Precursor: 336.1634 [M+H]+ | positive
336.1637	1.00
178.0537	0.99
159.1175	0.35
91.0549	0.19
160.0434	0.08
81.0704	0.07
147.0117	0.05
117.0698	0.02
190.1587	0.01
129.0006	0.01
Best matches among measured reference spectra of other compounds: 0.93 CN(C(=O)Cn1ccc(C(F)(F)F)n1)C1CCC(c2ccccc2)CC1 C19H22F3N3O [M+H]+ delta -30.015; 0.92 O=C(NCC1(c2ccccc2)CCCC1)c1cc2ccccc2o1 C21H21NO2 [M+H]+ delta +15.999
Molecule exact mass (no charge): 335.1555
Which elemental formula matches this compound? C18H25NO3S
Top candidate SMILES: CN(C(=O)C1CCS(=O)(=O)C1)C1CCC(c2ccccc2)CC1
Instrument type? Bruker timsTOF Pro 2
Collision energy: 20 eV
Collision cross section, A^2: 184.7
